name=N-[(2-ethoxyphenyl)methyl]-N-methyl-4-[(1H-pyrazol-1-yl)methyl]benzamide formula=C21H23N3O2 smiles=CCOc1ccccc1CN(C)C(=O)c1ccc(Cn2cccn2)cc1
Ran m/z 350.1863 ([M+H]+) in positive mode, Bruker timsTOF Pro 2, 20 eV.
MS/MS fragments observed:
350.1861 47 C21H24N3O2+
282.1492 31 C18H20NO2+
185.0715 119 C11H9N2O+
149.0601 46 C9H9O2+
135.0809 999 C9H11O+
119.0496 57 C8H7O+
107.0858 33 C8H11+
91.0544 45 C7H7+
Collision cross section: 190.0
